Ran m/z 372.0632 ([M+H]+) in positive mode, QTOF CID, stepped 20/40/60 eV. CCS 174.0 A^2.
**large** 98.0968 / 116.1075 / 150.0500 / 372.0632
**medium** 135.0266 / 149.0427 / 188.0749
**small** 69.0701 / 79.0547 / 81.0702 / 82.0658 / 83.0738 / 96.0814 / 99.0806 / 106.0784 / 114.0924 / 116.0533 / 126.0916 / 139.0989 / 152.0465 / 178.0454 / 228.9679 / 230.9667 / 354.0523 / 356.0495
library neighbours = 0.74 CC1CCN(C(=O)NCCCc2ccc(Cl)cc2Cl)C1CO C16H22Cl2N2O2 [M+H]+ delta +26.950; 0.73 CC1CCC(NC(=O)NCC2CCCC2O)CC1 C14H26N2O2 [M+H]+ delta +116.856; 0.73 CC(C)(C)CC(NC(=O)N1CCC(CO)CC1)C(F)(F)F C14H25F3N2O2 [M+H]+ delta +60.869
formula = C16H22BrNO2S
fragments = 188.0749 C8H14NO2S+; 150.0500 C9H10S+; 149.0427 C9H9S+; 135.0266 C8H7S+; 116.1075 C6H14NO+; 98.0968 C6H12N+; 82.0658 C5H8N+; 81.0702 C6H9+
rdbe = 6
groups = amide, alcohol, thioether, benzene ring, pyrrolidine, aryl bromide
name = 2-[(4-bromo-2,5-dimethylphenyl)sulfanyl]-1-[2-(hydroxymethyl)-3-methylpyrrolidin-1-yl]ethan-1-one
smiles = Cc1cc(SCC(=O)N2CCC(C)C2CO)c(C)cc1Br
